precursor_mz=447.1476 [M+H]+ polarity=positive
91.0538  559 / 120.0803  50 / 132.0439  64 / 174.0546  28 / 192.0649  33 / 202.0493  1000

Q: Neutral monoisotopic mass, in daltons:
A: 446.1413
Q: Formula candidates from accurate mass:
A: C24H22N4O3S (-2.1 ppm), C17H33ClFN2O2PS2 (+2.2 ppm), C19H25F2N2O6P (-3.4 ppm), C17H22N10OS2 (-3.6 ppm), C17H29Cl2FN2O6 (+3.7 ppm); 136 CHNOPSFCl formulas within 5 ppm
Q: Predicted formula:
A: C24H22N4O3S
Q: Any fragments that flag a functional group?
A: 91.0538 = benzyl/tropylium
Q: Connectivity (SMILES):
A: O=C(Nc1nc2c(s1)CN(Cc1ccccc1)CC2)c1cccc(N2C(=O)CCC2=O)c1
Q: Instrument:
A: Orbitrap ID-X
Q: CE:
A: 60% (normalized)
